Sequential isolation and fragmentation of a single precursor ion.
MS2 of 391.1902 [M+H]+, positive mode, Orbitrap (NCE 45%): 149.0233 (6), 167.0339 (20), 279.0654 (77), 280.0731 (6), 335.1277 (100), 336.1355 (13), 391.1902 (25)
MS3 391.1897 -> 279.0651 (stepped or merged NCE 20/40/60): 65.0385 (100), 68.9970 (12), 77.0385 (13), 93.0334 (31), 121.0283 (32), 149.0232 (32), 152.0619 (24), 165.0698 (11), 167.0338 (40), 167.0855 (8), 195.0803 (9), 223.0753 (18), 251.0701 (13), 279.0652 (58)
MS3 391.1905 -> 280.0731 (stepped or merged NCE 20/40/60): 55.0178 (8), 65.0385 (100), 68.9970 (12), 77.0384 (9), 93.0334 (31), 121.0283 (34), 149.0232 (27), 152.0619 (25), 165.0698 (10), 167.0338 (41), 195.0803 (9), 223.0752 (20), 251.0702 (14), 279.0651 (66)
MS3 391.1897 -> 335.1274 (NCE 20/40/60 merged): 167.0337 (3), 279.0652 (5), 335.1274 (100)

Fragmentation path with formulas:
C25H27O4+ -(C8H16)-> C17H11O4+
C25H27O4+ -(C8H15)-> C17H12O4+
C25H27O4+ -(C4H8)-> C21H19O4+
{"formula": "C25H26O4", "np_class": "Shikimates and Phenylpropanoids / Flavonoids / Flavones", "smiles": "CC(C)=CCc1cc(-c2cc(=O)c3cc(CC=C(C)C)c(O)cc3o2)ccc1O", "name": "Licoflavone B"}
